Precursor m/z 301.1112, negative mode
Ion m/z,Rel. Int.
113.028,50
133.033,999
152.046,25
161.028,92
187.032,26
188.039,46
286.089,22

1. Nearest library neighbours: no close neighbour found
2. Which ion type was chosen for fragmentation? [M-H]-
3. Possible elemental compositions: C9H23ClN4O3S (+1.8 ppm), C15H15FN4O2 (+1.9 ppm), C12H21F3O3S (+7.0 ppm), C10H18N6O3S (+7.8 ppm); 42 CHNOPSFCl formulas within 10 ppm
4. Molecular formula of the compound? C15H15FN4O2
5. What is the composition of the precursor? C15H14FN4O2-
6. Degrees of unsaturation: 10
7. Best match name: 4-fluoro-N-(5-methoxy-1,3-dimethyl-1H-pyrazol-4-yl)-1H-indole-2-carboxamide
8. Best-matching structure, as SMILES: COc1c(NC(=O)c2cc3c(F)cccc3[nH]2)c(C)nn1C
9. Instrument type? Bruker timsTOF Pro 2
10. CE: 40 eV
11. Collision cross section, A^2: 173.7
